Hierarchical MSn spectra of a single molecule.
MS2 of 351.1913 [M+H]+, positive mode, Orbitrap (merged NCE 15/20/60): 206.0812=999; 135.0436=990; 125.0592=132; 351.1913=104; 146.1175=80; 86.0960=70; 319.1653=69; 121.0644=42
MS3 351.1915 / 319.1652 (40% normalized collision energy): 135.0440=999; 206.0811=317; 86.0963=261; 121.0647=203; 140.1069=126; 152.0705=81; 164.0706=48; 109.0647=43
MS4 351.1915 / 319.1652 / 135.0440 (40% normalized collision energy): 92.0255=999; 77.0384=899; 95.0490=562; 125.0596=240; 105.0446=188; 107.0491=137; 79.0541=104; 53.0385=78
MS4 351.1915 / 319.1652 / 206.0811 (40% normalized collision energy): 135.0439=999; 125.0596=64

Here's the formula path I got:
C18H27N2O5+, minus CH4O gives C17H23N2O4+, minus C9H16N2O2 gives C8H7O2+
C18H27N2O5+, minus CH4O gives C17H23N2O4+, minus C6H11NO gives C11H12NO3+
{"formula": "C18H26N2O5", "smiles": "COC(=O)C(CC(C)C)NC(=O)CCNC(=O)c1cccc(OC)c1"}
